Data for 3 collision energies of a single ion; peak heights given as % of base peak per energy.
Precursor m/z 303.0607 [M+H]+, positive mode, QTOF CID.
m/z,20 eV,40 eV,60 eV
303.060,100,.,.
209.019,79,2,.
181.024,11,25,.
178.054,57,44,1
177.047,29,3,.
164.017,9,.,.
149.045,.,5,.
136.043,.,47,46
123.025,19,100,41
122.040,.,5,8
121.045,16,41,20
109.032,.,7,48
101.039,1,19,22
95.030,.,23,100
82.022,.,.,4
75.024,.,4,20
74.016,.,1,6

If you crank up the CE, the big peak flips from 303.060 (C15H12FN2O2S+) to 95.030 (C6H4F+).
{"fragments": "209.019 C9H6FN2OS+, 181.024 C8H6FN2S+, 178.054 C9H7FN2O+, 177.047 C9H6FN2O+, 95.030 C6H4F+", "formula": "C15H11FN2O2S", "smiles": "Fc1cccc(-c2nnc(CSc3ccccc3O)o2)c1"}
